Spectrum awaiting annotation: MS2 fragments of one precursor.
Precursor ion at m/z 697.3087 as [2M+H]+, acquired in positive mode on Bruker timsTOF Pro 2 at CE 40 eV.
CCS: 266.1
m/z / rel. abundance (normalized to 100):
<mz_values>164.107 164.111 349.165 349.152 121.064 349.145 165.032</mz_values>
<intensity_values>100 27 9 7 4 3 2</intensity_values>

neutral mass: 348.1508
precursor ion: C36H49N4O6S2+
fragments: 164.107 C10H14NO+
formula: C18H24N2O3S
rdbe: 8
groups: amide; sulfone; benzene ring
smiles: Cc1cc(C(=O)NCCS(=O)(=O)c2ccccc2)c(C)n1C(C)C
